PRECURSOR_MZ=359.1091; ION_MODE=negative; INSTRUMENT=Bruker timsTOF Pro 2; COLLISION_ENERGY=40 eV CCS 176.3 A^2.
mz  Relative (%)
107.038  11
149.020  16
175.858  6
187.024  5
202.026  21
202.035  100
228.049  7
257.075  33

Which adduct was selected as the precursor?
[M+HCOO]-
Formula:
C12H13F3N6O
What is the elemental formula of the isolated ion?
C13H14F3N6O3-
Identify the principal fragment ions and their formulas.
202.035 C6H3F3N5-; 187.024 C6H2F3N4-
Rings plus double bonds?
8
What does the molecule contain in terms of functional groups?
lactam; trifluoromethyl
Suggested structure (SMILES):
CC1CC(=O)NCCN1c1ccc2nnc(C(F)(F)F)n2n1
Compound:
7-methyl-1-[3-(trifluoromethyl)-[1,2,4]triazolo[4,3-b]pyridazin-6-yl]-1,4-diazepan-5-one
